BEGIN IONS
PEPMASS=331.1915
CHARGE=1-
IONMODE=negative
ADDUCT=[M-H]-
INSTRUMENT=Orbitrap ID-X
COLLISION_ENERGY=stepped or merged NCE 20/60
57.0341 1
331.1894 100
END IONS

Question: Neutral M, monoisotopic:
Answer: 332.1988
Question: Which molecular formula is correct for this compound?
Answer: C20H28O4
